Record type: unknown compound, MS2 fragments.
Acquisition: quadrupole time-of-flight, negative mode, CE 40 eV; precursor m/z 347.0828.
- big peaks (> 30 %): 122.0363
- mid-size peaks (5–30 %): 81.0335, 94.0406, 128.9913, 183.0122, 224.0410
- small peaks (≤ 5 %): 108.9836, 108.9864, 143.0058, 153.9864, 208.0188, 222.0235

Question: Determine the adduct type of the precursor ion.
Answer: [M-H]-
Question: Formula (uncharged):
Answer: C15H14ClFN6O
Question: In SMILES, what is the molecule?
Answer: c1cc(Cl)c(F)cc1Cn1nccc1NC(=O)Nc1c[nH]nc1C
